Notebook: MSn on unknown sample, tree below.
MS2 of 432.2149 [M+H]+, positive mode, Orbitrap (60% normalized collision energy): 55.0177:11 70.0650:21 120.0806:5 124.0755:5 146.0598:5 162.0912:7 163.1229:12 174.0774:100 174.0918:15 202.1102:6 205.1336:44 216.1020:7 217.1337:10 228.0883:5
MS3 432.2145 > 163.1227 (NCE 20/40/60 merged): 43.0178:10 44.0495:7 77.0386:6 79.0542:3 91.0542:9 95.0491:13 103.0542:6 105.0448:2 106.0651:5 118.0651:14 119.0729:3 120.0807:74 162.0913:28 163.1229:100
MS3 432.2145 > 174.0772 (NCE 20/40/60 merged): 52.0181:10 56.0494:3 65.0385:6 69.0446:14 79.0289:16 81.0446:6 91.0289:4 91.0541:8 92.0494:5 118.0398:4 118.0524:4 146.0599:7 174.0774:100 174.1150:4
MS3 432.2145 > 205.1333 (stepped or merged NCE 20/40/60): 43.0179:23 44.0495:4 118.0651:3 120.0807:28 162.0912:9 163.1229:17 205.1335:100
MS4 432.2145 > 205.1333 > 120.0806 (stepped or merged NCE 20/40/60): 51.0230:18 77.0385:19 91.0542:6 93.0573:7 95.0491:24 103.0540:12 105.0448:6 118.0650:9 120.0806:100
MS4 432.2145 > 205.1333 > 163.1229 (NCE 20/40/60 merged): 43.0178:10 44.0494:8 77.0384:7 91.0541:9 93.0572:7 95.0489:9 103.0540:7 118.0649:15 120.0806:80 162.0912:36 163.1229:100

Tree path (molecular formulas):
C23H26N7O2+ -(C13H11N5O2)-> C10H15N2+
C23H26N7O2+ -(C15H18N2O2)-> C8H8N5+
C23H26N7O2+ -(C11H9N5O)-> C12H17N2O+ -(C4H7NO)-> C8H10N+
C23H26N7O2+ -(C11H9N5O)-> C12H17N2O+ -(C2H2O)-> C10H15N2+
Q: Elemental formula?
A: C23H25N7O2
Q: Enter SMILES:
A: n1cnc(N2CC(C(=O)N3CCN(c4ccc(C(C)=O)cc4)CC3)C2)cc1-n1cccn1
